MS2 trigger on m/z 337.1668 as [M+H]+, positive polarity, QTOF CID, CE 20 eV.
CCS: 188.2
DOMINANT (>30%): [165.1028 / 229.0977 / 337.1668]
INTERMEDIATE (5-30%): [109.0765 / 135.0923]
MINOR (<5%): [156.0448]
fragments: 229.0977 C13H13N2O2+, 165.1028 C9H13N2O+, 135.0923 C8H11N2+, 109.0765 C6H9N2+
formula: C19H20N4O2
smiles: Cn1cncc1C1CC(NC(=O)c2nccc3ccccc23)CCO1
